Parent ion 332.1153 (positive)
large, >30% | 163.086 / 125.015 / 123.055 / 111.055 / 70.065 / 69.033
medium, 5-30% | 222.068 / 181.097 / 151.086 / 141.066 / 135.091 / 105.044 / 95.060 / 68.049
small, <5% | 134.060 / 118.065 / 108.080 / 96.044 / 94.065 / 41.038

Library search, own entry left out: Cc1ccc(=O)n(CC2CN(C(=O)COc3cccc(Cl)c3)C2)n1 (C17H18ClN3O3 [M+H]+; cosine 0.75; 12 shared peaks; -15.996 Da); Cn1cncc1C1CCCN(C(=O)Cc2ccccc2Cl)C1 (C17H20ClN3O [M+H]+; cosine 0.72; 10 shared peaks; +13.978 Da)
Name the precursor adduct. [M+H]+
Possible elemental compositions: C15H22FNO2S2 (+1.3 ppm), C12H18ClF4N3O (+1.7 ppm), C17H18ClN3O2 (-2.2 ppm), C12H15F2N5O4 (-3.6 ppm), C12H20F3NO4S (+4.6 ppm); 28 CHNOPSFCl formulas within 5 ppm
Determine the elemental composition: C17H18ClN3O2
Parent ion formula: C17H19ClN3O2+
Exercise: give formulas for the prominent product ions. 163.086 C9H11N2O+, 135.091 C8H11N2+, 125.015 C7H6Cl+, 123.055 C6H7N2O+, 111.055 C5H7N2O+, 95.060 C5H7N2+, 70.065 C4H8N+, 69.033 C4H5O+
Substructures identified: amide; benzene ring; aryl chloride
What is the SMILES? Cc1ccc(=O)n(CC2CN(C(=O)Cc3ccc(Cl)cc3)C2)n1
MS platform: Orbitrap ID-X
Collision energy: NCE 60
